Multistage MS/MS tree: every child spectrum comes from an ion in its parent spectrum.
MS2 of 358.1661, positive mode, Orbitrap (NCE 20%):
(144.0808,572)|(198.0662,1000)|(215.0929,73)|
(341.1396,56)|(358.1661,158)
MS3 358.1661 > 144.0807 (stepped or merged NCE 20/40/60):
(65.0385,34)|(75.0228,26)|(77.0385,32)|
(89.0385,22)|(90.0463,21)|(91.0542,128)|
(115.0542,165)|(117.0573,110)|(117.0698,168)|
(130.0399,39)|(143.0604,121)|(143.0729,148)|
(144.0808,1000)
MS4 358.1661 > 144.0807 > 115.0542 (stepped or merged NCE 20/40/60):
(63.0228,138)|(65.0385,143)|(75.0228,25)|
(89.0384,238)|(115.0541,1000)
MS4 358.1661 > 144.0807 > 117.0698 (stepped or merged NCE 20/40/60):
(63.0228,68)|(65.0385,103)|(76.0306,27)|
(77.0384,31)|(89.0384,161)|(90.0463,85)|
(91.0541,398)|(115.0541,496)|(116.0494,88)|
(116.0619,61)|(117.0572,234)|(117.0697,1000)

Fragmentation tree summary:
C21H20N5O+ -(C11H10N4O)-> C10H10N+ -(CH3N)-> C9H7+
C21H20N5O+ -(C11H10N4O)-> C10H10N+ -(CHN)-> C9H9+
1. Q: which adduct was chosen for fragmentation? [M+H]+
2. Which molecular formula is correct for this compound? C21H19N5O
3. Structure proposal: O=C(NCCc1c[nH]c2ccccc12)c1cccc(Nc2ncccn2)c1
